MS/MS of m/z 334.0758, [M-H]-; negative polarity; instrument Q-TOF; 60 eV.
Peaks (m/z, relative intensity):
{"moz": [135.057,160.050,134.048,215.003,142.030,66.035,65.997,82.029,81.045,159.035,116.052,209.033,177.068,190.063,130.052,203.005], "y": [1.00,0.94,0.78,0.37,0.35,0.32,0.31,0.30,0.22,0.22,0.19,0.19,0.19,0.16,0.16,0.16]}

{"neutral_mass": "335.0837", "formula": "C16H15ClFN3O2", "smiles": "CN(Cc1c(F)cccc1Cl)C(=O)c1cc(=O)[nH]c(C2CC2)n1", "name": "N-[(2-chloro-6-fluorophenyl)methyl]-2-cyclopropyl-N-methyl-6-oxo-1,6-dihydropyrimidine-4-carboxamide"}
